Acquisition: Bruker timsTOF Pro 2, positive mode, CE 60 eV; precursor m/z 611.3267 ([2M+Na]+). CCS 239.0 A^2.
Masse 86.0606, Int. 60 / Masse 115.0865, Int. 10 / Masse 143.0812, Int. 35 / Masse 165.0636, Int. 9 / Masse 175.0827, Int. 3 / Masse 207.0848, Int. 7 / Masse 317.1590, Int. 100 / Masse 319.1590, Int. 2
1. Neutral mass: 294.1692
2. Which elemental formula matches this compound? C14H22N4O3
3. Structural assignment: NC(=O)C1COCCN1Cc1noc(C2CCCCC2)n1
4. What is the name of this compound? 4-[(5-cyclohexyl-1,2,4-oxadiazol-3-yl)methyl]morpholine-3-carboxamide
